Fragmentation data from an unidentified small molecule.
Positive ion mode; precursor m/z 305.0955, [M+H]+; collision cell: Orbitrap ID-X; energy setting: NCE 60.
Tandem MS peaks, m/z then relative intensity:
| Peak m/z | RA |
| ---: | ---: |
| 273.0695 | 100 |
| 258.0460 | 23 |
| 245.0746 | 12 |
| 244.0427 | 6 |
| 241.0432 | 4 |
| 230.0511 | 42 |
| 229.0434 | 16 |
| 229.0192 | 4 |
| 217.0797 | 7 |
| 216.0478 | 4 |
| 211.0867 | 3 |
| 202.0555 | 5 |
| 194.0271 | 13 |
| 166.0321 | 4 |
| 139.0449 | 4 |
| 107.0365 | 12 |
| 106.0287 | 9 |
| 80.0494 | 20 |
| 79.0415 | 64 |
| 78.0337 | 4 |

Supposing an [M+H]+ ion, M works out to 305.0955 - 1.0073 = 304.0882 Da.
There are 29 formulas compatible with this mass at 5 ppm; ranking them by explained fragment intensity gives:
C15H16N2O3S +0.2 ppm, 100%
C7H18ClFN6O2S -0.7 ppm, 74%
C13H10F2N6O -0.6 ppm, 73%
C9H17N6O2PS +3.6 ppm, 71%
best_formula=C15H16N2O3S ppm_error=+0.2 rdbe=9
MS2 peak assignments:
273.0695 C14H13N2O2S+, loss of methanol (CH4O)
258.0460 C13H10N2O2S+, loss of C2H7O
245.0746 C13H13N2OS+, loss of C2H4O2
230.0511 C12H10N2OS+, loss of C3H7O2
229.0434 C12H9N2OS+, loss of C3H8O2
194.0271 C9H8NO2S+, loss of C6H9NO
107.0365 C6H5NO+, loss of C9H12NO2S
80.0494 C5H6N+, loss of C10H11NO3S
79.0415 C5H5N+, loss of C10H12NO3S
Fragment-to-structure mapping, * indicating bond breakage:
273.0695 *C(=O)c1c(NC(=O)c2ccncc2)sc(C)c1CC
245.0746 *c1c(NC(=O)c2ccncc2)sc(C)c1CC
194.0271 *C(=O)Nc1sc(C)c(CC)c1C(*)=O
107.0365 *C(=O)c1ccncc1
The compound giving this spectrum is methyl 4-ethyl-2-(isonicotinoylamino)-5-methyl-3-thiophenecarboxylate, C15H16N2O3S, SMILES CCc1c(C)sc(NC(=O)c2ccncc2)c1C(=O)OC.
